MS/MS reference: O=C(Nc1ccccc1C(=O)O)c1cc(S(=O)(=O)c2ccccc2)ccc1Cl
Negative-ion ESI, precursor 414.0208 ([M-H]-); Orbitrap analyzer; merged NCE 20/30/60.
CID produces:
strong (>30%): 414.019
medium (5-30%): 141.001 162.020 250.993 334.053
weak (<5%): 118.030 165.058 193.053 209.048 306.058 378.042
